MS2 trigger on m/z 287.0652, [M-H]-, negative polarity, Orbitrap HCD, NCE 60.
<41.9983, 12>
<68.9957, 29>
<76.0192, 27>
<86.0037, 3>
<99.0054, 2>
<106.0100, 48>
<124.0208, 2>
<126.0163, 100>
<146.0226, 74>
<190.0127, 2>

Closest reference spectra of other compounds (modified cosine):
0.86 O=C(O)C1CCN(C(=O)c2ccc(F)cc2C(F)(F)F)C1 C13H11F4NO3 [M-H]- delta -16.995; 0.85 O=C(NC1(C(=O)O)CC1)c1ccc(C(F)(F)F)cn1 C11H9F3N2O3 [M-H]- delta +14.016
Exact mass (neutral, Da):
288.0722
Identify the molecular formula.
C12H11F3N2O3
Structure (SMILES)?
O=C(O)C1CCN(C(=O)c2ccc(C(F)(F)F)cn2)C1
